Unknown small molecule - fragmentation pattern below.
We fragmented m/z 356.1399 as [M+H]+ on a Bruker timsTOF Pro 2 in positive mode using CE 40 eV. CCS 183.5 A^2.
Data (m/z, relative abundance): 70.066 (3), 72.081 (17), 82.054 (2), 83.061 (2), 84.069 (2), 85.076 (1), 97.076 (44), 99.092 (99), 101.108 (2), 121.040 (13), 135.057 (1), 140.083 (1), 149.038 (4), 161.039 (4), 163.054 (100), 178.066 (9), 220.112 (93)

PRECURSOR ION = C14H22N5O4S+
FRAGMENTS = 220.112 C8H18N3O2S+; 121.040 C6H5N2O+; 99.092 C5H11N2+; 97.076 C5H9N2+; 72.081 C4H10N+; 70.066 C4H8N+
FORMULA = C14H21N5O4S
RDBE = 7
SMILES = C1CN(Cc2nc(-c3ccco3)no2)CCN1S(=O)(=O)NC(C)C
